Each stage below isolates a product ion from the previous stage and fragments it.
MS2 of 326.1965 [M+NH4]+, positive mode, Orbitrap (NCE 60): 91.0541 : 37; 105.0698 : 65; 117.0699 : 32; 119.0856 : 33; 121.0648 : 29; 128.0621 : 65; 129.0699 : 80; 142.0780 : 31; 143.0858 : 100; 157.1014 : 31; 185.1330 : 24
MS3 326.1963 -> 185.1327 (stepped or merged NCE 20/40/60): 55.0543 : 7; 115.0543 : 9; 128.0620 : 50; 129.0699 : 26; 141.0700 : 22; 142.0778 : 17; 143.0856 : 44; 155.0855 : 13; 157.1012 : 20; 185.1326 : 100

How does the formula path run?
C17H28NO5+ -(C3H11NO5)-> C14H17+
{"formula": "C17H24O5", "smiles": "C=C1C(=O)OC2CC(C)=C(C(C)CCCOC(C)=O)C(O)C12", "name": "Inulicin"}
